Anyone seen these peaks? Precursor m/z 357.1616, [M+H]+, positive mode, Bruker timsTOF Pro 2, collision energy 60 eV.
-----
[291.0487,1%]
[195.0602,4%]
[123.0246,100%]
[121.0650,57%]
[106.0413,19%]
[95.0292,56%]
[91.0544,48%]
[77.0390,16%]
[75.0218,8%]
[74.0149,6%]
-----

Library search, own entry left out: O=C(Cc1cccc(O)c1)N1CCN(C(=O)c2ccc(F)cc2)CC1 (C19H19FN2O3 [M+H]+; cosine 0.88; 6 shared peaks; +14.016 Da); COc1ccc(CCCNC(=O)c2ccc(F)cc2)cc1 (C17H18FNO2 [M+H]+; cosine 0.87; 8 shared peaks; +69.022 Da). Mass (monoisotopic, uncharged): 356.1536. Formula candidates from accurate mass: C20H21FN2O3 (+2.0 ppm), C10H19F3N8O3 (+3.1 ppm), C13H18F2N8O2 (+6.3 ppm); 69 CHNOPSFCl formulas within 10 ppm. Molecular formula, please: C20H21FN2O3. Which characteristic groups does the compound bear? amide; methoxy; benzene ring; piperazine; aryl fluoride. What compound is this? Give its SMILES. COc1cccc(CC(=O)N2CCN(C(=O)c3cccc(F)c3)CC2)c1. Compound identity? 1-[4-(3-fluorobenzoyl)piperazin-1-yl]-2-(3-methoxyphenyl)ethan-1-one.
